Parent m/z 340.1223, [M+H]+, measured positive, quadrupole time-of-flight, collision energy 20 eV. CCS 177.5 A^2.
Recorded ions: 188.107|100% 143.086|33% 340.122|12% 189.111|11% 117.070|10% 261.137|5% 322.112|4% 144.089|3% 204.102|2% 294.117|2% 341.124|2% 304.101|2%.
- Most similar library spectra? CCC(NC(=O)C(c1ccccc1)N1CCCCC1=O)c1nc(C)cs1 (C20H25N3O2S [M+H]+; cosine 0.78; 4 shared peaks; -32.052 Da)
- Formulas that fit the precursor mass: C13H23Cl2F4N (+1.9 ppm), C16H21NO5S (+2.9 ppm), C9H13F4N9O (-8.5 ppm); 63 CHNOPSFCl formulas within 10 ppm
- So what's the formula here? C16H21NO5S
- Major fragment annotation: 322.112 C16H20NO4S+; 261.137 C15H19NO3+; 188.107 C12H14NO+; 143.086 C11H11+; 117.070 C9H9+
- Structure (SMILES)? CC(C(=O)N1CCC(c2ccccc2C(=O)O)CC1)S(C)(=O)=O
- Name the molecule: 2-[1-(2-methanesulfonylpropanoyl)piperidin-4-yl]benzoic acid
